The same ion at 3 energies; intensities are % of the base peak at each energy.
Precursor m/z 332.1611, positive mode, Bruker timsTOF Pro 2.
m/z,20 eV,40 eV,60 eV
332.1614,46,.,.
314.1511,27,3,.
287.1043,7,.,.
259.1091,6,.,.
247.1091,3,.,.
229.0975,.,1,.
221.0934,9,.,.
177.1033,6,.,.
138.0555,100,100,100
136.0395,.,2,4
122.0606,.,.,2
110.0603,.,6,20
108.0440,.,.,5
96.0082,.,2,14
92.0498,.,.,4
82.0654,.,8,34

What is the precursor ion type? [M+H]+
Elemental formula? C17H21N3O4
Annotated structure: CCNC(=O)COc1cccc(NC(=O)c2ncoc2C(C)C)c1
